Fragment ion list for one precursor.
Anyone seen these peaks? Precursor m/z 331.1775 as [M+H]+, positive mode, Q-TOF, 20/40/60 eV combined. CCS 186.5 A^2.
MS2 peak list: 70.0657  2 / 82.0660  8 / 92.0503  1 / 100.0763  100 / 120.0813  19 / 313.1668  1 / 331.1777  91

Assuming [M+H]+, subtracting the adduct gives 331.1775 - 1.0073 = 330.1702 Da for the neutral.
Of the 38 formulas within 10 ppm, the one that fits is C17H22N4O3 (+3.1 ppm, RDBE 9).
The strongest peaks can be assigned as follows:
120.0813 C8H10N+, loss of C9H13N3O3
100.0763 C5H10NO+, loss of C12H13N3O2
82.0660 C5H8N+, loss of C12H15N3O3
Fragment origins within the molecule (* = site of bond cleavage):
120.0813 *CCCc1ccccn1
100.0763 *CN1CCC(O)C1
82.0660 *CN1CCC(*)C1
We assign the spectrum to 2-{[(3S)-3-hydroxypyrrolidin-1-yl]methyl}-N-[3-(pyridin-2-yl)propyl]-1,3-oxazole-4-carboxamide, formula C17H22N4O3, SMILES O=C(NCCCc1ccccn1)c1coc(CN2CCC(O)C2)n1.
